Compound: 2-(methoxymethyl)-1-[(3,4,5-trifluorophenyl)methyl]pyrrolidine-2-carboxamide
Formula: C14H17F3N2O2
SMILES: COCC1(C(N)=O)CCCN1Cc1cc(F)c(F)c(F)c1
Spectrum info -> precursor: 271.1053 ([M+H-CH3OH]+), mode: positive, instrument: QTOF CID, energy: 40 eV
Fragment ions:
30-100%: 145.026
5-30%: 125.020 / 125.016 / 82.065 / 68.048
